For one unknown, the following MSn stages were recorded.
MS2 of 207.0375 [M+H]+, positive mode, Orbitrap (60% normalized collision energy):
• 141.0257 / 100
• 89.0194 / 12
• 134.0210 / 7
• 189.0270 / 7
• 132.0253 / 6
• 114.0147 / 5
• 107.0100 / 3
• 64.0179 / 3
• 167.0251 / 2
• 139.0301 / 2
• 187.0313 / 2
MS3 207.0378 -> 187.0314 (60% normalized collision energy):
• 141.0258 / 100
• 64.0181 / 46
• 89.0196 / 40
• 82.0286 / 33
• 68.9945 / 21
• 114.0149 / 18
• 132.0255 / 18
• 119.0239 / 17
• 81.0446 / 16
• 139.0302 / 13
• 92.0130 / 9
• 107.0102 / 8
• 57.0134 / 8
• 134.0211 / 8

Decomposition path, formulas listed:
C7H6F3N2O2+ -(FH)-> C7H5F2N2O2+
- Molecular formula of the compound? C7H5F3N2O2
- Connectivity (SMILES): Nc1nccc(C(F)(F)F)c1C(=O)O
- Record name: 2-AMINO-4-(TRIFLUOROMETHYL)NICOTINIC ACID
